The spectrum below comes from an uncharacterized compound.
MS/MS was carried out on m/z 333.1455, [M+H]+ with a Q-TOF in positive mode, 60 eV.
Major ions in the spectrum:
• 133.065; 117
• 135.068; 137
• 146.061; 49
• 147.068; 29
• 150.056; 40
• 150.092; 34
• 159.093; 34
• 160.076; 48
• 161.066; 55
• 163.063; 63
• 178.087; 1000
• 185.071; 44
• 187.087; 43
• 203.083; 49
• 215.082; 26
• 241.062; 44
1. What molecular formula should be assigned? C17H20N2O5
2. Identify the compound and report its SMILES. CCOc1nc(C(=O)N2CCCc3cc(OC)cc(OC)c32)co1
3. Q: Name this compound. 1-(2-ethoxy-1,3-oxazole-4-carbonyl)-6,8-dimethoxy-1,2,3,4-tetrahydroquinoline
